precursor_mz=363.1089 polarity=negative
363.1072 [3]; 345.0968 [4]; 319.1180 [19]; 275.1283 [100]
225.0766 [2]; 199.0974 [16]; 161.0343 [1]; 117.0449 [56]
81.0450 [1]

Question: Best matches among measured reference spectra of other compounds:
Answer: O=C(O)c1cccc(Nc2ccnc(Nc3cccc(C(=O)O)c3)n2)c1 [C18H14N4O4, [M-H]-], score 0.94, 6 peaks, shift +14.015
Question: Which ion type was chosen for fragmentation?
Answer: [M-H]-
Question: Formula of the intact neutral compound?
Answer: C19H16N4O4
Question: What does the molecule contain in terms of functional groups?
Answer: carboxylic acid, aniline nitrogen, benzene ring, pyrimidine
Question: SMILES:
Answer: O=C(O)c1ccccc1Nc1cc(C)nc(Nc2cccc(C(=O)O)c2)n1
Question: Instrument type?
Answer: Orbitrap ID-X
Question: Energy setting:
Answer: 30% (normalized)
